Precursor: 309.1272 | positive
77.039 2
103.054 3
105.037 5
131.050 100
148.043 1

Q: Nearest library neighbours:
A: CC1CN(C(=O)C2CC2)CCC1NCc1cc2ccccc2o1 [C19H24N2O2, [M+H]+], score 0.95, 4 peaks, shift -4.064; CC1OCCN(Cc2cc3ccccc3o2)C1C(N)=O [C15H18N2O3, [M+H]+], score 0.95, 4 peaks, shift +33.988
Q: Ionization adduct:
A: [M+H]+
Q: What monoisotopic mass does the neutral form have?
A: 308.1195
Q: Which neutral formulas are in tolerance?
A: C15H20N2O3S (+1.5 ppm), C15H18ClFN4 (-1.6 ppm), C12H19ClF2N4O (-5.3 ppm); 42 CHNOPSFCl formulas within 10 ppm
Q: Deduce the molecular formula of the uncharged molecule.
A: C15H20N2O3S
Q: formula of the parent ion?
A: C15H21N2O3S+
Q: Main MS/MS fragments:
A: 131.050 C9H7O+; 105.037 C4H9OS+
Q: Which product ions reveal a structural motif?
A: 77.039 = phenyl
Q: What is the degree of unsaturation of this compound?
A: 7
Q: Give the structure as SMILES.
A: CN(Cc1cc2ccccc2o1)C(=O)NCCCS(C)=O
Q: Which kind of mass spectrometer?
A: Bruker timsTOF Pro 2
Q: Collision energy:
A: 40 eV
Q: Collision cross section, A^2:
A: 168.9
